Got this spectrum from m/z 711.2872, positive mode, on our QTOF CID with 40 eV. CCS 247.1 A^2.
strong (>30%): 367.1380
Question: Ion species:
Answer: [2M+Na]+
Question: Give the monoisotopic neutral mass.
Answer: 344.1485
Question: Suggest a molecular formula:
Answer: C17H20N4O4
Question: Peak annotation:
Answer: 367.1380 C17H20N4NaO4+
